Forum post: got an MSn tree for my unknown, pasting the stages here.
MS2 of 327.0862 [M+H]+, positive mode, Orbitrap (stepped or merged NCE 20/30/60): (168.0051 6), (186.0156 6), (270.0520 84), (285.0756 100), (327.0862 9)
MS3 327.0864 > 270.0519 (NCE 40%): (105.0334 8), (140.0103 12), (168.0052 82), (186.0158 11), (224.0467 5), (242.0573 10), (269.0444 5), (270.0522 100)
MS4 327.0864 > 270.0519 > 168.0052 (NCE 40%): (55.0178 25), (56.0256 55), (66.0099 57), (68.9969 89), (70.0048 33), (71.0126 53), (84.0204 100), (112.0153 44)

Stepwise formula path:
C18H15O6+ -(C3H5O)-> C15H10O5+
Formula: C18H14O6
Smiles: c1(-c2ccccc2)cc(=O)c2c(O)cc(OC(C)=O)c(OC)c2o1
